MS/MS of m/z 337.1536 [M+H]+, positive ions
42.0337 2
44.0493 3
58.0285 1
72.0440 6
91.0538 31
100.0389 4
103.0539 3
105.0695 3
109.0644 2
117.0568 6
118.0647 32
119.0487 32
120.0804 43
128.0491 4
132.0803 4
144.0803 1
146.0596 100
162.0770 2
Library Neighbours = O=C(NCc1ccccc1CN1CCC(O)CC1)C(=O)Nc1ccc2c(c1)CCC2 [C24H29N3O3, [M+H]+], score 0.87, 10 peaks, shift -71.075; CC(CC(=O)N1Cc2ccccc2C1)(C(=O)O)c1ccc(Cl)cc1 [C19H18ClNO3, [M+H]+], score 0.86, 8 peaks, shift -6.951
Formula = C20H20N2O3
Precursor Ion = C20H21N2O3+
Rdbe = 12
Smiles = CN1C(=O)COC(C(=O)N2Cc3ccccc3C2)C1c1ccccc1
Instrument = Orbitrap ID-X
Collision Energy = 60% (normalized)
